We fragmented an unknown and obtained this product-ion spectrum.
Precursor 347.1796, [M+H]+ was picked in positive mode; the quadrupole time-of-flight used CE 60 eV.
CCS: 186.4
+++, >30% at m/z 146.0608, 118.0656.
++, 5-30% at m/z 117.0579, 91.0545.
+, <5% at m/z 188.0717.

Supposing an [M+H]+ ion, M works out to 347.1796 - 1.0073 = 346.1723 Da.
Elemental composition C19H26N2O2S (+2.4 ppm, RDBE 8), picked from 56 formulas within 10 ppm.
What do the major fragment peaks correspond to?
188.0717 C11H10NO2+, loss of C8H17NS
146.0608 C9H8NO+, loss of C10H19NOS
118.0656 C8H8N+, loss of C11H19NO2S
117.0579 C8H7N+, loss of C11H20NO2S
91.0545 C7H7+, loss of C12H20N2O2S; benzyl/tropylium
Which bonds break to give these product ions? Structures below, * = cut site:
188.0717 *C(=O)c1ccc2c(c1)CCN2C(C)=O
118.0656 *c1ccc2c(c1)CCN2*
117.0579 *c1ccc2c(c1)CCN2*
Answer: 1-{5-[3-(ethylsulfanyl)azepane-1-carbonyl]-2,3-dihydro-1H-indol-1-yl}ethan-1-one; C19H26N2O2S; CCSC1CCCCN(C(=O)c2ccc3c(c2)CCN3C(C)=O)C1
Some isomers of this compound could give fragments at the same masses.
